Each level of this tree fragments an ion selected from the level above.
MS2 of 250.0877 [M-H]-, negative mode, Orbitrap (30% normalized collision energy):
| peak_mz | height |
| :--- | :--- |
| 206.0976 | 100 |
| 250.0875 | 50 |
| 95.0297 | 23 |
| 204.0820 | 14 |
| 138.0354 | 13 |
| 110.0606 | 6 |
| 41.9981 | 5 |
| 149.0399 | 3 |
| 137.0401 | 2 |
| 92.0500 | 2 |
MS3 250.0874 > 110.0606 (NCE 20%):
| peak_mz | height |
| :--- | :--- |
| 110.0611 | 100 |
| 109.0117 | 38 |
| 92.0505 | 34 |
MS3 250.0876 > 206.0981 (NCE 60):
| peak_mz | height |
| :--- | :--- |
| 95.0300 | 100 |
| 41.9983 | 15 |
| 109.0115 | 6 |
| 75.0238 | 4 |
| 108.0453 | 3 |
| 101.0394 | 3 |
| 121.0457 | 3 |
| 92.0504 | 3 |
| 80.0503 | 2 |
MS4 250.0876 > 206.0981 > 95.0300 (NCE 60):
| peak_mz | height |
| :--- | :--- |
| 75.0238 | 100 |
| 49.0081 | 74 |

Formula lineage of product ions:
C13H13FNO3- -(C7H5FO2)-> C6H8NO-
C13H13FNO3- -(CO2)-> C12H13FNO- -(C6H9NO)-> C6H4F-
Q: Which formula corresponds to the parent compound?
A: C13H14FNO3
Q: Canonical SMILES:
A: c1cc(F)ccc1C(=O)N1CCC(C(=O)O)CC1
